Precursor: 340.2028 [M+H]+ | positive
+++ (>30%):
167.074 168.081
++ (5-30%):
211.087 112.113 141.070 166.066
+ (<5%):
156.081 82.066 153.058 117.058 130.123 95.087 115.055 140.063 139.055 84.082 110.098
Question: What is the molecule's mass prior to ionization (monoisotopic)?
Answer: 339.1947
Question: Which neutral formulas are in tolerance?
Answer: C20H25N3O2 (+2.5 ppm), C14H27F2N3O4 (-4.2 ppm), C12H30ClN7S (-4.9 ppm), C16H31ClFNO3 (-6.3 ppm), C13H30FN5S2 (+8.4 ppm); 29 CHNOPSFCl formulas within 10 ppm
Question: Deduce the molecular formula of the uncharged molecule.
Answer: C20H25N3O2
Question: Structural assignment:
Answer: CC1CN(C(=O)NCc2cccc(-c3ccccn3)c2)CC(C)(C)O1
Question: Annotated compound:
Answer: 2,2,6-trimethyl-N-{[3-(pyridin-2-yl)phenyl]methyl}morpholine-4-carboxamide
Question: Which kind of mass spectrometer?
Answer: Bruker timsTOF Pro 2
Question: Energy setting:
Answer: 60 eV
Question: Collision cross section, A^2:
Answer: 181.8
